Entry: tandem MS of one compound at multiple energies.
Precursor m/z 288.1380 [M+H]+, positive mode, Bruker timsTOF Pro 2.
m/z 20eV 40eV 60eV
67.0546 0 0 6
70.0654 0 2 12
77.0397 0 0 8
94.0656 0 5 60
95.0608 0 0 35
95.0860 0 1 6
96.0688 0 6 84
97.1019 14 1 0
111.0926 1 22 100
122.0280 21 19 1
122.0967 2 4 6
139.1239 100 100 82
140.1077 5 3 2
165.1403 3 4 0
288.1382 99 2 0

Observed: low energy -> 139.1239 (C8H15N2+) base peak; high energy -> 111.0926 (C6H11N2+) base peak.
Q: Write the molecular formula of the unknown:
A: C12H21N3O3S
Q: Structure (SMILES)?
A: CC(NS(C)(=O)=O)c1nc(C(C)(C)C2CCC2)no1
